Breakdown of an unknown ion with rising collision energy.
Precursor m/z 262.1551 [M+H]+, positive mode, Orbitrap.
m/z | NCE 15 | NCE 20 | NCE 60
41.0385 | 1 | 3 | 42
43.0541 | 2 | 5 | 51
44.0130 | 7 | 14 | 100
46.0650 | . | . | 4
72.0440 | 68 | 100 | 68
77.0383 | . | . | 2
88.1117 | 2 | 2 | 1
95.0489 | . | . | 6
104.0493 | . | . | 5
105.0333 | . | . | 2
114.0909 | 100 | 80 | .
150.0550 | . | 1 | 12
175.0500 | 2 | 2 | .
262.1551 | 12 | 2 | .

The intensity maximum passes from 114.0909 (C6H12NO+) at low energy to 44.0130 (CH2NO+) at high energy.
- Which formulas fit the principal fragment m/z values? 114.0909 C6H12NO+, 72.0440 C3H6NO+, 44.0130 CH2NO+, 43.0541 C3H7+, 41.0385 C3H5+
- Top-ranked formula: C14H19N3O2
- Identify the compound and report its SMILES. CCN(C(=O)NCc1noc2ccccc12)C(C)C
